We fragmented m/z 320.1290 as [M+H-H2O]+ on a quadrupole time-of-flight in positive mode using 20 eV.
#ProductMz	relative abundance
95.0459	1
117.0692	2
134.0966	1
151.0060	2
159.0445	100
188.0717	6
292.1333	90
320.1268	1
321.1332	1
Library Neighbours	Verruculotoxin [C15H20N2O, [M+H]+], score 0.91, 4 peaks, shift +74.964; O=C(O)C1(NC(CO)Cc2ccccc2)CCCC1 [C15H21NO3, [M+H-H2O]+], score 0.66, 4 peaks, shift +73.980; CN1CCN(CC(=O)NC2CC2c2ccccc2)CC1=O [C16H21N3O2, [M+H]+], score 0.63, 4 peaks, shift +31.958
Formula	C20H19NO4
Fragments	292.1333 C19H18NO2+; 188.0717 C11H10NO2+; 159.0445 C10H7O2+
Rdbe	12
Smiles	Cc1c(C(=O)NCC(C)(C(=O)O)c2ccccc2)oc2ccccc12
